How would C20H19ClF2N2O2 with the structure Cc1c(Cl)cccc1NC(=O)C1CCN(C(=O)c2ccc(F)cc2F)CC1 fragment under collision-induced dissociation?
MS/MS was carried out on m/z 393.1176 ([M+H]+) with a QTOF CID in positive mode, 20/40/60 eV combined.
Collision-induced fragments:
m/z 113.0202 intensiteit 10 C6H3F2+
m/z 141.0152 intensiteit 100 C7H3F2O+
m/z 170.0417 intensiteit 3 C8H6F2NO+
m/z 224.0887 intensiteit 30 C12H12F2NO+
m/z 252.0839 intensiteit 25 C13H12F2NO2+
m/z 393.1175 intensiteit 12 C20H20ClF2N2O2+
